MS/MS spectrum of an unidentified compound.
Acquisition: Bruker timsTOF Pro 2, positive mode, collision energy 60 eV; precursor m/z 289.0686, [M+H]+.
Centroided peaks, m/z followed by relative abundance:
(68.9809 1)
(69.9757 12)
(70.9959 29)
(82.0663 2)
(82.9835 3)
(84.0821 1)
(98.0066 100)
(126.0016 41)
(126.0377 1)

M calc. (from [M+H]+): 289.0686 - 1.0073 = 288.0613 Da
Accurate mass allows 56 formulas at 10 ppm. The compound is C11H16N2O3S2 (+3.8 ppm, 5 rings plus double bonds).
Key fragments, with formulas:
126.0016 C5H4NOS+, loss of C6H13NO2S
98.0066 C4H4NS+, loss of C7H13NO3S
70.9959 C3H3S+, loss of C8H14N2O3S
The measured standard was 3-[3-(methanesulfonylmethyl)pyrrolidine-1-carbonyl]-5-methyl-1,2-thiazole (C11H16N2O3S2), SMILES Cc1cc(C(=O)N2CCC(CS(C)(=O)=O)C2)ns1.
